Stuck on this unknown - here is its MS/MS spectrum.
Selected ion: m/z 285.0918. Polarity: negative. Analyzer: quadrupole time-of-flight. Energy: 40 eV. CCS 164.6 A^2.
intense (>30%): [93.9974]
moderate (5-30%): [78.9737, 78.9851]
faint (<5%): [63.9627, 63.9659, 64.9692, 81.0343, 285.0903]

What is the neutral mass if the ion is [M-H]-? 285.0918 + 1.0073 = 286.0991 Da.
10 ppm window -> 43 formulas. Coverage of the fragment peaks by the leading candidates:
C12H18N2O4S +1.2 ppm, 98%
C11H16FN4O2P -1.4 ppm, 95%
C11H20ClFO5 +2.6 ppm, 94%
C9H19FN2O5S -2.8 ppm, 98%
C7H19ClN6O2S +4.2 ppm, 98%
Result: C12H18N2O4S (+1.2 ppm, RDBE 5). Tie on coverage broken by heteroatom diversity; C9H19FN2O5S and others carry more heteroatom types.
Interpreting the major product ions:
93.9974 CH4NO2S-, loss of C11H13NO2
78.9851 CH3O2S-, loss of C11H14N2O2
78.9737 HNO2S-, loss of C12H16NO2
Likely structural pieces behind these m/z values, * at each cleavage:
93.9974 *NS(C)(=O)=O
78.9851 *S(C)(=O)=O
78.9737 *NS(*)(=O)=O
The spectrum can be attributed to N-[1-(3-methylfuran-2-carbonyl)piperidin-3-yl]methanesulfonamide, C12H18N2O4S, Cc1ccoc1C(=O)N1CCCC(NS(C)(=O)=O)C1.
